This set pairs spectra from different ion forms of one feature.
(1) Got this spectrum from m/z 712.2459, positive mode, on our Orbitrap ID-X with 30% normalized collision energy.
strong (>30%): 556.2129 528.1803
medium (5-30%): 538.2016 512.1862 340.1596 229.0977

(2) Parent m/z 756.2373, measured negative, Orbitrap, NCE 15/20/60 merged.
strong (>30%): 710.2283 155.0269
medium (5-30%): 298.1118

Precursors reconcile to 711.2386 from 712.2459 as [M+H]+, 711.2391 from 756.2373 as [M+HCOO]-.
Formula	C39H39Cl2N5O4
Fragments	from the [M+HCOO]- precursor, 710.2283 C39H38Cl2N5O4-; 298.1118 C17H17ClN3-; 155.0269 C8H8ClO-
Class	Organoheterocyclic compounds > Indoles and derivatives > Indolecarboxylic acids and derivatives
Smiles	Cc1cc(OCCCc2c3n(c4c(-c5c(C)nn(C)c5C)c(Cl)ccc24)C(C)CN(c2cn(C)c4ccc(C(=O)O)cc24)C3=O)cc(C)c1Cl
